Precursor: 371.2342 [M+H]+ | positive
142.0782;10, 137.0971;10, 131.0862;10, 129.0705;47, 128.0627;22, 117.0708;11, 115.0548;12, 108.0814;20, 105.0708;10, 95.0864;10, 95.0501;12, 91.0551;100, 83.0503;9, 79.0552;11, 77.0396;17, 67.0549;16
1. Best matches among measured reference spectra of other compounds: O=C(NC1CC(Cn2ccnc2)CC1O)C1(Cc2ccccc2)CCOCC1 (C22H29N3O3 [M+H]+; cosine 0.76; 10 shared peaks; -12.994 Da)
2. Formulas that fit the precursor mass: C22H30N2O3 (+3.5 ppm), C17H36FO5P (-4.1 ppm), C15H27FN8O2 (+7.6 ppm), C22H33ClF2 (+8.2 ppm); 42 CHNOPSFCl formulas within 10 ppm
3. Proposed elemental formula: C22H30N2O3
4. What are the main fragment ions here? 129.0705 C10H9+, 128.0627 C10H8+, 108.0814 C7H10N+, 91.0551 C7H7+, 77.0396 C6H5+
5. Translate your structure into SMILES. O=C(NCC1(c2ccccc2)CCOCC1)N1CC2(CCCO2)C1C1CC1
6. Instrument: Bruker timsTOF Pro 2
7. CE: 60 eV
8. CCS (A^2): 189.8
